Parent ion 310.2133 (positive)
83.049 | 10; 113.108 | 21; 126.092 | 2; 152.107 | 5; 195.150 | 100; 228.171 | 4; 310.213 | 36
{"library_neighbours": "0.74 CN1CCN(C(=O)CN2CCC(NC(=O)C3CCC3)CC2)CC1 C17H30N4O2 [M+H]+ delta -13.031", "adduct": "[M+H]+", "neutral_mass": "309.2052", "formula": "C16H27N3O3", "smiles": "CC1CC1C(=O)N1CCN(C(C)C(=O)N2CCOCC2)CC1", "instrument": "Bruker timsTOF Pro 2", "collision_energy": "stepped 20/40/60 eV", "ccs": "180.9"}
